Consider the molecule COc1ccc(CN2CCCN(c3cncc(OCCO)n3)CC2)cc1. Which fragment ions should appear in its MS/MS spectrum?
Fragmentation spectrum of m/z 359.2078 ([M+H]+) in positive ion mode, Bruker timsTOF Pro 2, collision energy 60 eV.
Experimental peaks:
77.039 125
78.047 87
91.055 120
106.042 31
121.065 999
